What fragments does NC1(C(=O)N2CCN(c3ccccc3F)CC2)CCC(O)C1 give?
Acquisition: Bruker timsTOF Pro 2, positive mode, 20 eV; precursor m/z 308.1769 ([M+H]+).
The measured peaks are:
mz,intensity,formula
82.0655,14,C5H8N+
100.0761,100,C5H10NO+
171.1134,2,C8H15N2O2+
181.1142,93,C10H14FN2+
197.1289,3,C10H17N2O2+
207.0923,3,C11H12FN2O+
273.1396,2,C16H18FN2O+
291.1507,15,C16H20FN2O2+
308.1768,97,C16H23FN3O2+
CCS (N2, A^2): 176.9
